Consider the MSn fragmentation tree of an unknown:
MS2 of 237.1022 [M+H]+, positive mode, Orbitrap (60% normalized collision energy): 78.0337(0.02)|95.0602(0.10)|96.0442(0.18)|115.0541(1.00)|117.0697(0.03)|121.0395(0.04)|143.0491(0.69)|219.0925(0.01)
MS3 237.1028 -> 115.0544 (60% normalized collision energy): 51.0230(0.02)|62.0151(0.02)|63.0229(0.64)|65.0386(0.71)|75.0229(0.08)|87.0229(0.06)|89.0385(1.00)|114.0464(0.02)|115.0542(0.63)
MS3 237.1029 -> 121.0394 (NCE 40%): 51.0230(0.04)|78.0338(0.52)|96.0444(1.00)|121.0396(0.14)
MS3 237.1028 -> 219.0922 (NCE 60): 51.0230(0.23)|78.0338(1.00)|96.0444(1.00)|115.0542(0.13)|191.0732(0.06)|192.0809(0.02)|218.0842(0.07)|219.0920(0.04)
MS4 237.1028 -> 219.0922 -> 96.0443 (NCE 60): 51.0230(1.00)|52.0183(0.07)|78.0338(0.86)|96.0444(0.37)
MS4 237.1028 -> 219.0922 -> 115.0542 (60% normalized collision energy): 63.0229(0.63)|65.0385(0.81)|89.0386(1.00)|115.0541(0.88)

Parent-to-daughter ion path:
C15H13N2O+ -(C6H6N2O)-> C9H7+
C15H13N2O+ -(C9H8)-> C6H5N2O+
C15H13N2O+ -(H2O)-> C15H11N2+ -(C6H4N2)-> C9H7+
Predicted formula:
C15H12N2O
Classification:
Imidazopyridines / Imidazopyridinones
SMILES:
c1cccc2c1CC1(C2)C(=O)N=C2C=CC=CN21
